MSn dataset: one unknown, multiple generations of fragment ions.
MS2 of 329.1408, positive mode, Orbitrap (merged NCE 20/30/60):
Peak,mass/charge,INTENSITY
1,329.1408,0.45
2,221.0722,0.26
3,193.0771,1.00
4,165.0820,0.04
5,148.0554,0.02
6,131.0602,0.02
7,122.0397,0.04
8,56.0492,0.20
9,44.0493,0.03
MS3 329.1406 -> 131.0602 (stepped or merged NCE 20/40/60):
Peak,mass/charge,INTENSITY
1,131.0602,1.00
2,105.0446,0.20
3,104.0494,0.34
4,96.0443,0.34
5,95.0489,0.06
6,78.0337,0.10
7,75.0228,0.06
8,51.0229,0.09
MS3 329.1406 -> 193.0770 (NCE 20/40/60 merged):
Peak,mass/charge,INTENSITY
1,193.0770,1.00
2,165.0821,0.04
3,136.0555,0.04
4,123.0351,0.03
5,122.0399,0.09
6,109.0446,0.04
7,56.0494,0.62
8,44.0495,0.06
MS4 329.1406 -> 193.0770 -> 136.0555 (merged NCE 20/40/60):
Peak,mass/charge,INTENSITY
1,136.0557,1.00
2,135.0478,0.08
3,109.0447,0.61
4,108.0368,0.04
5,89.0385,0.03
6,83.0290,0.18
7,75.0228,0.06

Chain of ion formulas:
C17H18FN4O2+ -(C9H11FN2O2)-> C8H7N2+
C17H18FN4O2+ -(C7H8N2O)-> C10H10FN2O+ -(C2H3NO)-> C8H7FN+
Adduct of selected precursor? [M+H]+. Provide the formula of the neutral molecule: C17H17FN4O2. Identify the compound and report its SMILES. O=C(CN1CCN(c2ccc(F)cc2)C1=O)NCc1ccccn1.
